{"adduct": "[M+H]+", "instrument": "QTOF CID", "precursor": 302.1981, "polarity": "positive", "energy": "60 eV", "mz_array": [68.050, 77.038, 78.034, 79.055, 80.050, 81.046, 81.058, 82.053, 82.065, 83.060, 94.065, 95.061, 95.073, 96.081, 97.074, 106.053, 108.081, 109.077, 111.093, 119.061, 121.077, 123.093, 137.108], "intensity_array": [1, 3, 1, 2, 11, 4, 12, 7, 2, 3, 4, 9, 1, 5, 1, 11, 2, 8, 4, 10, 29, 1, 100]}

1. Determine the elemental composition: C16H23N5O
2. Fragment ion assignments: 137.108 C8H13N2+; 121.077 C7H9N2+; 81.058 C5H7N+
3. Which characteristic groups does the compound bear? amide, imidazole, pyrazole
4. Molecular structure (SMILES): c1cn2c(n1)CCC(NC(=O)C(C)c1c(C)nn(C)c1C)C2
